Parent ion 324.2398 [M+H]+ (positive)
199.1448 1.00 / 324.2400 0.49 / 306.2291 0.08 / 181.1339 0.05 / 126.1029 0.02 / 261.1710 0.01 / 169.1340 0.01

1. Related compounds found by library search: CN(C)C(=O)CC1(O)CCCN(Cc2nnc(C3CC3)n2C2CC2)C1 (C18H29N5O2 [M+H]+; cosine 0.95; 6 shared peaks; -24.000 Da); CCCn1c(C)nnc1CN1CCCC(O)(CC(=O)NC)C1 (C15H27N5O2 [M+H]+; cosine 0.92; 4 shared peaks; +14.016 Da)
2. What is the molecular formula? C16H29N5O2
3. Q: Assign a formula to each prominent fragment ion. 306.2291 C16H28N5O+, 199.1448 C10H19N2O2+, 181.1339 C10H17N2O+
4. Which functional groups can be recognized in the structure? amide, alcohol, tertiary amine, piperidine
5. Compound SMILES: CCCn1c(C)nnc1CN1CCCC(O)(CC(=O)N(C)C)C1
6. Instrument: Bruker timsTOF Pro 2
7. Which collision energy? 20 eV
8. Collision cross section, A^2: 179.3
